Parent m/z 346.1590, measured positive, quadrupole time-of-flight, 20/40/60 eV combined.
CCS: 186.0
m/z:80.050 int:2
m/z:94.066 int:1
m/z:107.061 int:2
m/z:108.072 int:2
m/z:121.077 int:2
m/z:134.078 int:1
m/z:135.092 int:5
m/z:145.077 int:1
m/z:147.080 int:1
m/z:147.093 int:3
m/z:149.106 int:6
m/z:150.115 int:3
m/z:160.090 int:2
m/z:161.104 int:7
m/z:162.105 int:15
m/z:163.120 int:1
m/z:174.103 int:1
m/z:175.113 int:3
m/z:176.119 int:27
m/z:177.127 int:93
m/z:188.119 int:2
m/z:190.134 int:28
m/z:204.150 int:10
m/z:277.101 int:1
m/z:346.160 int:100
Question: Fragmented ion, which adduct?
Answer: [M+H]+
Question: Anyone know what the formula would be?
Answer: C18H23N3O2S
Question: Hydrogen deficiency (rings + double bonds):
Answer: 9
Question: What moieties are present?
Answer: sulfone, tertiary amine, benzene ring, pyrimidine
Question: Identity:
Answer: 7-[2-(benzenesulfonyl)ethyl]-2-(propan-2-yl)-5H,6H,7H,8H-pyrido[3,4-d]pyrimidine
Question: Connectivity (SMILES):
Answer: CC(C)c1ncc2c(n1)CN(CCS(=O)(=O)c1ccccc1)CC2
